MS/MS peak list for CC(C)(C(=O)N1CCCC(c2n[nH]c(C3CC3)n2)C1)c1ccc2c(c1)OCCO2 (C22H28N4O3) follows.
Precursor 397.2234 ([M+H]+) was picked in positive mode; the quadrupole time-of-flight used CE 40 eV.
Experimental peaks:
strong (>30%): 177.0917 [C11H13O2+]
medium (5-30%): 149.0600 [C9H9O2+] 193.1450 [C10H17N4+]
Collision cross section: 190.9
